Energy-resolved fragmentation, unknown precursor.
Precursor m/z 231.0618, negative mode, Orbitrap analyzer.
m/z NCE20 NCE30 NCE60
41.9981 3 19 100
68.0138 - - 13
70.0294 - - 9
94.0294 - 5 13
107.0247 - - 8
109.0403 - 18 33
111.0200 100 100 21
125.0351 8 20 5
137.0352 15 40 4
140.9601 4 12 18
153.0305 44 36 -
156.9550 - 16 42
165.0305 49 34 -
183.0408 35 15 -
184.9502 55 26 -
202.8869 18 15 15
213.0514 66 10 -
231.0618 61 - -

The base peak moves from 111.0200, C4H3N2O2-, at the lowest energy to 41.9981, CNO-, at the highest.
What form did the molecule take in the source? [M-H]-
For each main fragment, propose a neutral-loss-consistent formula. 213.0514 C8H9N2O5-, 183.0408 C7H7N2O4-, 165.0305 C7H5N2O3-, 153.0305 C6H5N2O3-, 137.0352 C6H5N2O2-, 125.0351 C5H5N2O2-, 111.0200 C4H3N2O2-, 109.0403 C5H5N2O-
Molecular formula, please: C8H12N2O6
Chemotaxonomic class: Amino acids, peptides, and analogues
Tentative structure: O=C1NC2C(O)C(O)C(O)C(CO)N2C1=O
What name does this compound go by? kifunensine
